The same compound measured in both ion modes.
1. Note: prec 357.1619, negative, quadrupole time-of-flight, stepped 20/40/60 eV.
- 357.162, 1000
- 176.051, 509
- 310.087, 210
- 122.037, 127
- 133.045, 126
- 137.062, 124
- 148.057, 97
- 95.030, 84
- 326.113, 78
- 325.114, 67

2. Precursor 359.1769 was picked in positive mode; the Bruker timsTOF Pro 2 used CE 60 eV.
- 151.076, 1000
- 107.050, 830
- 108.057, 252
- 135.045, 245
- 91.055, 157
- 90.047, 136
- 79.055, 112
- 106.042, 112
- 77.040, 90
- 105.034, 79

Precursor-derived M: 358.1692 from 357.1619 as [M-H]-; 358.1696 from 359.1769 as [M+H]+.
1. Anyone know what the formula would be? C20H23FN2O3
2. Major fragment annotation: from the [M-H]- precursor, 310.087 C18H13FNO3-; 176.051 C10H7FNO-; 148.057 C9H7FN-; 133.045 C9H6F-; 122.037 C7H6O2-
3. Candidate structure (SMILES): COc1ccc(CN(C)C(=O)NC2CC2c2ccc(F)cc2)cc1OC
